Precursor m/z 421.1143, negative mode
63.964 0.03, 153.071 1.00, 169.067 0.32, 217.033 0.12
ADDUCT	[M-H]-
FORMULA	C22H19FN4O2S
PRECURSOR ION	C22H18FN4O2S-
SMILES	Cc1c(NS(=O)(=O)c2cccc(-c3ccccc3)c2)nnn1Cc1cccc(F)c1
NAME	N-{1-[(3-fluorophenyl)methyl]-5-methyl-1H-1,2,3-triazol-4-yl}-[1,1'-biphenyl]-3-sulfonamide
INSTRUMENT	Bruker timsTOF Pro 2
COLLISION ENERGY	60 eV
CCS	202.3
